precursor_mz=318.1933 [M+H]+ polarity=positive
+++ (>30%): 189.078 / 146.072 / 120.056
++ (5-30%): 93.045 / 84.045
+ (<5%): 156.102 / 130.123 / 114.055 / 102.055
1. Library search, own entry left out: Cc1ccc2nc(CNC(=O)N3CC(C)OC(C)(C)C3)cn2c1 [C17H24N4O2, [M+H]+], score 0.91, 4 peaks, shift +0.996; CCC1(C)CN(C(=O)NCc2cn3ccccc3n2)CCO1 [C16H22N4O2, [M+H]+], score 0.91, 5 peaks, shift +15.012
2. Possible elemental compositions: C13H24FN5O3 (-0.9 ppm), C16H23N5O2 (+2.7 ppm), C16H31NOS2 (+4.2 ppm), C11H24ClN9 (+5.4 ppm), C11H23F4N5O (+6.8 ppm); 15 CHNOPSFCl formulas within 10 ppm
3. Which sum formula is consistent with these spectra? C16H23N5O2
4. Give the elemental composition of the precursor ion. C16H24N5O2+
5. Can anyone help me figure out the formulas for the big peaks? 189.078 C9H9N4O+, 146.072 C8H8N3+, 130.123 C7H16NO+, 120.056 C6H6N3+, 93.045 C5H5N2+, 84.045 C4H6NO+
6. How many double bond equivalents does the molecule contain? 8
7. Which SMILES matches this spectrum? CCC1COC(C)CN1C(=O)NC(C)c1nnc2ccccn12
8. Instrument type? Bruker timsTOF Pro 2
9. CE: 40 eV
10. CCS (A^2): 178.4
